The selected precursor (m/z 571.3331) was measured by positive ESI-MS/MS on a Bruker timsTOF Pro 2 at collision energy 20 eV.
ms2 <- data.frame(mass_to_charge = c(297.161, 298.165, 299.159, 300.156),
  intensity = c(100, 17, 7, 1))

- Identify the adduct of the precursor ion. [2M+Na]+
- Formula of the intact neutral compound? C13H26N2O2S
- Equivalents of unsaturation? 2
